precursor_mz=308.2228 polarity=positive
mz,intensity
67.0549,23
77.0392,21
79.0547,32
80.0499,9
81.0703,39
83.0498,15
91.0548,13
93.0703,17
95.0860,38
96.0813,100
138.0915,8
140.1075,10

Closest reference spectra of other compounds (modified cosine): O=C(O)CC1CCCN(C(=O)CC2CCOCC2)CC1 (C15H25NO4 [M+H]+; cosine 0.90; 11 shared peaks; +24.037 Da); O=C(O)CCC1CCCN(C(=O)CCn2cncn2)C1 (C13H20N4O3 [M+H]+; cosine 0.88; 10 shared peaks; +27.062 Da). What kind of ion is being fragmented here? [M+H]+. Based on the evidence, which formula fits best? C18H29NO3. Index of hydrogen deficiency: 5. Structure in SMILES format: O=C(C1C(C=C(C)C)C1(C)C)N1CCCC(CCC(=O)O)C1. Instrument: Bruker timsTOF Pro 2. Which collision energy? 60 eV. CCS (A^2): 177.7.
